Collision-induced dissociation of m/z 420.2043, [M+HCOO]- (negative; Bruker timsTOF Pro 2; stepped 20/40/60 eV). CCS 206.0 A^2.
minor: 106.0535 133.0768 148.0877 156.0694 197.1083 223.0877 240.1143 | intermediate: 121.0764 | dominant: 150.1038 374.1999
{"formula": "C22H25N5O", "precursor_ion": "C23H26N5O3-", "rdbe": "13", "groups": "amide, benzene ring, piperidine, imidazole, pyrazole", "smiles": "O=C(C1CCn2c(cnc2-c2ccccc2)C1)N1CCC(c2ccn[nH]2)CC1"}
